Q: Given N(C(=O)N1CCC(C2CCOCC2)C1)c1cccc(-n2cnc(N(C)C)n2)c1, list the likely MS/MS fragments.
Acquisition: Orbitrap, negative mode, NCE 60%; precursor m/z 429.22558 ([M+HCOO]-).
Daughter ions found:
  41.99805 (99)
  44.99769 (147)
  156.03226 (56)
  158.03522 (999)
  202.10898 (27)
  228.08832 (65)
  383.21954 (24)
